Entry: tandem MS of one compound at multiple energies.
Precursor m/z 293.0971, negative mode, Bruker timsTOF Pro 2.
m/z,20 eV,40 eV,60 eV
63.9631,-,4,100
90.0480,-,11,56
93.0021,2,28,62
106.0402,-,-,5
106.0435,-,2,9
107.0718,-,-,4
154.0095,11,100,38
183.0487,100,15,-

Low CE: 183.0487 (C9H11O2S-) most intense. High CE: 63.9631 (O2S-) most intense.
Q: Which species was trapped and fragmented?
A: [M-H]-
Q: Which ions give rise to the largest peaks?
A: 183.0487 C9H11O2S-; 154.0095 C7H6O2S-; 93.0021 C2H5O2S-; 90.0480 C7H6-; 63.9631 O2S-
Q: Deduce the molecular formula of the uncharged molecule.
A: C14H18N2O3S
Q: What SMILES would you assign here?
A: CCS(=O)(=O)c1cccc(CC(=O)NC(C)CC#N)c1
Q: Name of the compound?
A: N-(1-cyanopropan-2-yl)-2-[3-(ethanesulfonyl)phenyl]acetamide
